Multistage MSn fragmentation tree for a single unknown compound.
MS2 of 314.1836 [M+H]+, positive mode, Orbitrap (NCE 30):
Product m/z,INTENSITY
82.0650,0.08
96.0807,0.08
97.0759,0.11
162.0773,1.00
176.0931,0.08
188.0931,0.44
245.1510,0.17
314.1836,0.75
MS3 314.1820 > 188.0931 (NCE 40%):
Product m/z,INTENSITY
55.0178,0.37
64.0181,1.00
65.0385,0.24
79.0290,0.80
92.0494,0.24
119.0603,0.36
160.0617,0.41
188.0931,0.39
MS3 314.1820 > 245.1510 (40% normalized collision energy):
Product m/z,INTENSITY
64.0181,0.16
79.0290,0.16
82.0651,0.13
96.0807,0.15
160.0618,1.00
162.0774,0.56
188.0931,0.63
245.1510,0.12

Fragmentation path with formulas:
C14H20N9+ -(C5H10N4)-> C9H10N5+
C14H20N9+ -(C2H3N3)-> C12H17N6+
Formula	C14H19N9
Smiles	Cc1nnc2ccc(N3CC(N(C)CCn4ccnn4)C3)nn12
